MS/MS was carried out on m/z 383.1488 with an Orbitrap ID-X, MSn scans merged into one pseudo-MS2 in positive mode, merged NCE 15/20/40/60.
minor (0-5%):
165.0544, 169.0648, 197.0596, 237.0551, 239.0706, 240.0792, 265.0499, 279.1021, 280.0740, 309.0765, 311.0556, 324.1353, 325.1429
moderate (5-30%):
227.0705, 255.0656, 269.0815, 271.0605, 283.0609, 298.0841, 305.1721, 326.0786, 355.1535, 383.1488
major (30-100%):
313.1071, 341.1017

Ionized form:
[M+H-H2O]+
Best-fit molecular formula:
C22H24O7
Which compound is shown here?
Heteroclitin G
Which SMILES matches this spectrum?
COC1=C(OC)C(=O)C23C(=C1)CC(C)C2(C)C(O)c1cc2c(c(OC)c13)OCO2
From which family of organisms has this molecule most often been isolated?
Schisandraceae
